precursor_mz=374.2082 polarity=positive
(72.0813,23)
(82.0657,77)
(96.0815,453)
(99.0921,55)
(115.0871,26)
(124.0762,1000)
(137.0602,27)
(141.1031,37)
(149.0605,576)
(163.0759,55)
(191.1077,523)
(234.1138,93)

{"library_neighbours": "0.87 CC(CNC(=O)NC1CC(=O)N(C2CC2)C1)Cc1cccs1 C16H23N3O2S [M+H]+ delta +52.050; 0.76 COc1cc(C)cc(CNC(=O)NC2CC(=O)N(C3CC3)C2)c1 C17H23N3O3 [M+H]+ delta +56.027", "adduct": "[M+H]+", "neutral_mass": "373.2002", "formula": "C20H27N3O4", "precursor_ion": "C20H28N3O4+", "rdbe": "9", "name": "3-(1-cyclopropyl-5-oxopyrrolidin-3-yl)-1-[2-(2,3-dihydro-1,4-benzodioxin-6-yl)-2-methylpropyl]urea", "smiles": "CC(C)(CNC(=O)NC1CC(=O)N(C2CC2)C1)c1ccc2c(c1)OCCO2", "instrument": "Bruker timsTOF Pro 2", "collision_energy": "40 eV", "ccs": "183.9"}
